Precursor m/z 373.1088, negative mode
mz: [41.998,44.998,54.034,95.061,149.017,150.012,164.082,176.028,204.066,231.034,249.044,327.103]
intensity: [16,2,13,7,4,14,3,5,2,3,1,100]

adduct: [M+HCOO]-
candidate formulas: C15H16N6OS (-0.1 ppm), C12H14F2N6O3 (+3.2 ppm), C17H17ClN4O (+4.6 ppm); 33 CHNOPSFCl formulas within 5 ppm
formula: C15H16N6OS
fragments: 327.103 C15H15N6OS-; 95.061 C5H7N2-; 54.034 C3H4N-; 41.998 CNO-
neutral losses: CH2O2 (formic acid from the adduct) to 327.103
smiles: Cc1cc(C(=O)NC2CN(c3ncnc4ccsc34)C2)n(C)n1
instrument: Orbitrap ID-X
collision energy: merged NCE 15/20/60
